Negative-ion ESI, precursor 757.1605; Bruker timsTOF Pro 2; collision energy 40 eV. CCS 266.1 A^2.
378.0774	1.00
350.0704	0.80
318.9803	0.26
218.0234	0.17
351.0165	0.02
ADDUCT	[2M-H]-
FORMULA	C17H13N7O2S
